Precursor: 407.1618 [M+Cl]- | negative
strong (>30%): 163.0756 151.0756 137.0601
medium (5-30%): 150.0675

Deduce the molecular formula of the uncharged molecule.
C22H28O5
Peak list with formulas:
163.0756 C10H11O2-; 151.0756 C9H11O2-; 150.0675 C9H10O2-; 137.0601 C8H9O2-
Which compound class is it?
Hydroxysteroids
State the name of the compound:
meprednisone
Translate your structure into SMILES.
CC1CC2C3CCC4=CC(=O)C=CC4(C)C3C(=O)CC2(C)C1(O)C(=O)CO
Which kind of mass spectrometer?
Orbitrap ID-X
Collision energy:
NCE 60
